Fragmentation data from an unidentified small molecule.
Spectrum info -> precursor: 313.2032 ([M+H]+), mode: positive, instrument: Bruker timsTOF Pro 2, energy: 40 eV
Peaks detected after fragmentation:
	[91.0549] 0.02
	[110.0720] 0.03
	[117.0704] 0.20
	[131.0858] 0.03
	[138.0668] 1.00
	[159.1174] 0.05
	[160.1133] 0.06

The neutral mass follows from [M+H]+ as 313.2032 - 1.0073 = 312.1959 Da.
Candidates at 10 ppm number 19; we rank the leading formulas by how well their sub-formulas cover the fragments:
C15H25FN4O2 -0.7 ppm, 100%
C18H24N4O +2.9 ppm, 100%
C15H28N4OS -7.9 ppm, 100%
C11H21FN10 +7.9 ppm, 28%
Result: C18H24N4O (+2.9 ppm, RDBE 9). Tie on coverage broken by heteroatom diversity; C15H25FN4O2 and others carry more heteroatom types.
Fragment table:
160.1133 C11H14N+, loss of C7H11N3O
159.1174 C12H15+, loss of C6H10N4O
138.0668 C6H8N3O+, loss of C12H17N
117.0704 C9H9+, loss of C9H16N4O
110.0720 C5H8N3+, loss of C13H17NO
Final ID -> Cc1cc(NC(=O)N2CCC(c3ccccc3)C2(C)C)n(C)n1 | C18H24N4O
